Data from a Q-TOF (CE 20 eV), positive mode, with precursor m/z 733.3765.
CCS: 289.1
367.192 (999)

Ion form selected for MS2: [2M+H]+
Neutral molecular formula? C21H23FN4O
